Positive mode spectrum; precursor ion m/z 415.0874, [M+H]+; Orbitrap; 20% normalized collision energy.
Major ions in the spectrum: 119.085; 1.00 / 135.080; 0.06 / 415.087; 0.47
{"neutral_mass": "414.0794", "formula": "C14H13ClF6N6", "name": "Vorasidenib", "smiles": "n1c(NC(C)C(F)(F)F)nc(-c2cccc(Cl)n2)nc1NC(C)C(F)(F)F"}
